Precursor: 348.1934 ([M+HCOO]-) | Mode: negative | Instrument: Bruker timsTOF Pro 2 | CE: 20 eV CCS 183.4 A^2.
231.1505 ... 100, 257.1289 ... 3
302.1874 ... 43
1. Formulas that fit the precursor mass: C10H25N9S (-0.5 ppm), C17H25N3O2 (+1.7 ppm), C14H26FN3O3 (-2.1 ppm), C16H30ClNO2 (-4.3 ppm), C14H29N3O2S (-9.4 ppm); 10 CHNOPSFCl formulas within 10 ppm
2. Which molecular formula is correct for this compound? C17H25N3O2
3. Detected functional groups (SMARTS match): amide, urea, benzene ring
4. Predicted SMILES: CCNC(=O)NC1(C(=O)NC(C)c2ccccc2)CCCC1
